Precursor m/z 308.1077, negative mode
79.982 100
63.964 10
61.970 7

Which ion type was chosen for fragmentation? [M-H]-
Mass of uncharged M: 309.1147
What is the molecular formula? C14H19N3O3S
Give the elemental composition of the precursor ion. C14H18N3O3S-
Functional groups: amide; sulfonamide; benzene ring
Title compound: N-cyclopropyl-4-{[cyclopropyl(sulfamoyl)amino]methyl}benzamide
What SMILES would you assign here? O=C(NC1CC1)c1ccc(CN(C2CC2)S(N)(=O)=O)cc1
Instrument: Bruker timsTOF Pro 2
CE: 60 eV
CCS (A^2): 238.8
